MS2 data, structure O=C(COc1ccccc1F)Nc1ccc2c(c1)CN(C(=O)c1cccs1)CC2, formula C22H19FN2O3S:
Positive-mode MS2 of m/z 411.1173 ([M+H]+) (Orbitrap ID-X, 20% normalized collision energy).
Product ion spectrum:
#M/Z | relative abundance
411.117 | 100.0
327.114 | 3.1
299.119 | 2.2
110.990 | 36.5
